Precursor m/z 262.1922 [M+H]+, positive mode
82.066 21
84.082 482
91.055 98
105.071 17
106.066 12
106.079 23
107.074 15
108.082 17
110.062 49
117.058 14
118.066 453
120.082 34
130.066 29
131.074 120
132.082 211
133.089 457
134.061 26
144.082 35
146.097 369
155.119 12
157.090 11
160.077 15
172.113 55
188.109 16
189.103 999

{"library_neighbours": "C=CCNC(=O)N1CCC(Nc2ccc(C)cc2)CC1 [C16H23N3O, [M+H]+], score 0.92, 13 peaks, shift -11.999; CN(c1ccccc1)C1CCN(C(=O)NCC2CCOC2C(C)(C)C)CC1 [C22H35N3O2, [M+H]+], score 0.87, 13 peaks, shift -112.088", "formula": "C15H23N3O", "smiles": "CCNC(=O)N1CCC(Nc2ccc(C)cc2)CC1", "instrument": "Bruker timsTOF Pro 2", "collision_energy": "40 eV", "ccs": "162.4"}
